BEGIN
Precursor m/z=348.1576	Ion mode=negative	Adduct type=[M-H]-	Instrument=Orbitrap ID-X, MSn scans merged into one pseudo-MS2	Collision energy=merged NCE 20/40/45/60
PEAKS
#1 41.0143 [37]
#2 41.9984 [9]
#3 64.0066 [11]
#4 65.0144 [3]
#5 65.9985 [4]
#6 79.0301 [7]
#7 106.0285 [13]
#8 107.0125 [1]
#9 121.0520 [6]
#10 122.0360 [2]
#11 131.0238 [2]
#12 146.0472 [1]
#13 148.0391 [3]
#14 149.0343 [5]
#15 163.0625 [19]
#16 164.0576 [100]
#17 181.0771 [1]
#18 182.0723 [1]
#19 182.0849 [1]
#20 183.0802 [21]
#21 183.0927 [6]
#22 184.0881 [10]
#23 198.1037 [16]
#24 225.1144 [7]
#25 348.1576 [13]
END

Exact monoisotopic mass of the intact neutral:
349.1651
What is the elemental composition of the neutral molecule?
C18H19N7O
Loss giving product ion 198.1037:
C6H6N4O
Enter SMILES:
Cc1ccc(C)c(-n2ncc(Nc3nc4c(cnn4C)c(=O)[nH]3)c2C)c1
